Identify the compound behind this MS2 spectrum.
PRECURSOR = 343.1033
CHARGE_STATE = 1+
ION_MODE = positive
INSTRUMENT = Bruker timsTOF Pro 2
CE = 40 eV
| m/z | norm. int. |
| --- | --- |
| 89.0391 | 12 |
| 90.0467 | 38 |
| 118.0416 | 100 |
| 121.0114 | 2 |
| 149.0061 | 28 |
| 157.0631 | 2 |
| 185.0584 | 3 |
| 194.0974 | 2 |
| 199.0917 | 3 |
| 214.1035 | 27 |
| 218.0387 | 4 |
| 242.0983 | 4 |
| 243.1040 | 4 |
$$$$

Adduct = [M+H]+
Formula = C17H15FN4OS
Groups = amide; thioether; benzene ring; aryl fluoride
Smiles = Cc1ccc(NC(=O)c2ccc(CSc3nnc[nH]3)cc2)c(F)c1
